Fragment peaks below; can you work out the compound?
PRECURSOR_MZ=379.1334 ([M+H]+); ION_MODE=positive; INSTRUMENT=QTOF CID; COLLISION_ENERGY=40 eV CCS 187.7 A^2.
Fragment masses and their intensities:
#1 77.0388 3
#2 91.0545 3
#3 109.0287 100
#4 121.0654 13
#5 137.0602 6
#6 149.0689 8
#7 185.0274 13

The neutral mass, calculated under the [M+H]+ assumption, is 379.1334 - 1.0073 = 378.1261 Da.
formula_candidates=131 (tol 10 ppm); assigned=C18H22N2O5S; error=+3.1 ppm; rdbe=9
Can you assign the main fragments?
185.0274 C8H9O3S+, loss of C10H14N2O2
137.0602 C8H9O2+, loss of C10H14N2O3S
121.0654 C8H9O+, loss of C10H14N2O4S
109.0287 C6H5O2+, loss of C12H18N2O3S
Rough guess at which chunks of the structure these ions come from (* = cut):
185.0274 *S(=O)(=O)c1ccc(OCC)cc1
121.0654 *c1ccc(OCC)cc1
109.0287 *C(=O)c1occc1C
Everything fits CCOc1ccc(S(=O)(=O)N2CCN(C(=O)c3occc3C)CC2)cc1, a C18H22N2O5S molecule.
